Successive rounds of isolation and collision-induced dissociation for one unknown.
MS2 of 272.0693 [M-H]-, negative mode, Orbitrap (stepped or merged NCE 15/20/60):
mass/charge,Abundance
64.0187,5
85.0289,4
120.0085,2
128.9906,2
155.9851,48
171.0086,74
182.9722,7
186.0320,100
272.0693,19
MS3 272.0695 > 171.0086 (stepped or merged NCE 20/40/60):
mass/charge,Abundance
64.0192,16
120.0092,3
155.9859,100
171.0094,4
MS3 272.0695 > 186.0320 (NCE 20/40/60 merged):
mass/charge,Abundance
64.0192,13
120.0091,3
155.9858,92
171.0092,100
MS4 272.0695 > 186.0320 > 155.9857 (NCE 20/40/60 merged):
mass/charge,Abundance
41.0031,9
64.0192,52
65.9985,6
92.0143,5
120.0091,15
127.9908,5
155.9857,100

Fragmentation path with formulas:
C12H15ClNO4- -(C4H6O2)-> C8H9ClNO2- -(C2H6)-> C6H3ClNO2-
{"formula": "C12H16ClNO4", "smiles": "COc1cc(NC(=O)CCCO)c(OC)cc1Cl"}
